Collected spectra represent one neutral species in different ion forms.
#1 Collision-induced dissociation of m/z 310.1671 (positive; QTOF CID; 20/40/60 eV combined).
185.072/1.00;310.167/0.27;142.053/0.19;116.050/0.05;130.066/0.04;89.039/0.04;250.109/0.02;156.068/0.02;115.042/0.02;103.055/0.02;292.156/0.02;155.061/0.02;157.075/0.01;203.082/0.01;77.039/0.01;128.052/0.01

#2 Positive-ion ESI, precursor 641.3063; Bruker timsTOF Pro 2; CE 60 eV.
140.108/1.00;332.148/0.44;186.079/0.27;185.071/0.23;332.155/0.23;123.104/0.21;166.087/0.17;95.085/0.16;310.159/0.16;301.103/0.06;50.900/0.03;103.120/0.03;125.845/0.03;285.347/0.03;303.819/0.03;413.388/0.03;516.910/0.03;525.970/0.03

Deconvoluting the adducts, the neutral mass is 309.1598 from 310.1671 as [M+H]+, 309.1585 from 641.3063 as [2M+Na]+.
Q: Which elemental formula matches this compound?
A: C17H19N5O
Q: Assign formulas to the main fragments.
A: from the [M+H]+ precursor, 185.072 C11H9N2O+; 142.053 C9H6N2+
Q: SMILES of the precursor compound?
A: CCCn1cc(NC(=O)c2cc(C)n(-c3ccccc3)n2)cn1
Q: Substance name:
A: 5-methyl-1-phenyl-N-(1-propyl-1H-pyrazol-4-yl)-1H-pyrazole-3-carboxamide
